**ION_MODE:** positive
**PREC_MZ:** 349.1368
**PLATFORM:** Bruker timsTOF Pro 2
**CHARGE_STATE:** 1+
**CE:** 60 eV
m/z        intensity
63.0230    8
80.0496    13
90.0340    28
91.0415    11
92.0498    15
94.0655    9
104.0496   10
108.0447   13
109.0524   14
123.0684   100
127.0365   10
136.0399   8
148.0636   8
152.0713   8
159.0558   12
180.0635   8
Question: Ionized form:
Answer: [M+H]+
Question: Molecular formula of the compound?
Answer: C18H18F2N2O3
Question: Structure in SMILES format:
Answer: COc1cc(C(=O)N2CC(O)CC2c2cc(F)ccc2F)cc(C)n1
